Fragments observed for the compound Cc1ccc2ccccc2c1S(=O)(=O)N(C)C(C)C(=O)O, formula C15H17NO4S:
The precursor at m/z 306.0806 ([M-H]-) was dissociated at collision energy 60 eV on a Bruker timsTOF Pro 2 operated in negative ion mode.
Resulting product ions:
|mass|relative abundance [%]|label|
|:---|:---|:---|
|141.072|100|C11H9-|
|159.028|9|C10H7S-|
|187.022|6|C11H7OS-|
|157.065|4||
|63.963|4|O2S-|
|166.065|2||
Ion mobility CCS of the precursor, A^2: 169.3
